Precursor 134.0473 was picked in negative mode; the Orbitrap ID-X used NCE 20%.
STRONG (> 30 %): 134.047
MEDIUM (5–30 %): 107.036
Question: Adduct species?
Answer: [M-H]-
Question: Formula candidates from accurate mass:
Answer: C5H5N5 (+0.6 ppm)
Question: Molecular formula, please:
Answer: C5H5N5
Question: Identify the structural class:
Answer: Organoheterocyclic compounds > Imidazopyrimidines > Purines and purine derivatives
Question: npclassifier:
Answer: Alkaloids; Pseudoalkaloids
Question: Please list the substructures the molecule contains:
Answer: imidazole; pyrimidine
Question: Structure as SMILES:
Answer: c12[nH]cnc1ncnc2N
Question: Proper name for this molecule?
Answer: adenine
